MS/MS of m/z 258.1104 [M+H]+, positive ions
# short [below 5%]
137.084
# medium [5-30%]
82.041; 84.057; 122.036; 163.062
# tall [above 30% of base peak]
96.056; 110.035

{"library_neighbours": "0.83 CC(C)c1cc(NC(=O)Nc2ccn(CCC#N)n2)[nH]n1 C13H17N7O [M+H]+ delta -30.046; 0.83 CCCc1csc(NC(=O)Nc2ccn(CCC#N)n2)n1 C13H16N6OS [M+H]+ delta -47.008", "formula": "C11H11N7O", "smiles": "N#CCCn1ccc(NC(=O)Nc2cccnn2)n1", "instrument": "Bruker timsTOF Pro 2", "collision_energy": "40 eV", "ccs": "150.6"}
